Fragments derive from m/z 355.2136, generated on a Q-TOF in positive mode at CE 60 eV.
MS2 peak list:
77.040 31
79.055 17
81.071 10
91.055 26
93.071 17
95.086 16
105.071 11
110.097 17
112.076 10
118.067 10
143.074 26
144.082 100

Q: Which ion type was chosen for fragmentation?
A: [M+H]+
Q: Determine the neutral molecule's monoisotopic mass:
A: 354.2056
Q: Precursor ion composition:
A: C20H27N4O2+
Q: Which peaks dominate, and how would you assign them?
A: 144.082 C10H10N+; 143.074 C10H9N+; 91.055 C7H7+; 79.055 C6H7+; 77.040 C6H5+
Q: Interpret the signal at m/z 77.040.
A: C6H5+
Q: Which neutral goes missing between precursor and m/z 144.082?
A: C10H17N3O2
Q: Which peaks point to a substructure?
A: 77.040 = phenyl
Q: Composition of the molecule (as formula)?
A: C20H26N4O2
Q: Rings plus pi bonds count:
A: 10
Q: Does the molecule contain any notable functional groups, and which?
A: amide, benzene ring, pyrrolidine
Q: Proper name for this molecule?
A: 2-(5-methyl-1-phenyl-1H-1,2,3-triazol-4-yl)-1-{1-methyl-8-oxa-2-azaspiro[4.5]decan-2-yl}ethan-1-one
Q: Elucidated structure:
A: Cc1c(CC(=O)N2CCC3(CCOCC3)C2C)nnn1-c1ccccc1
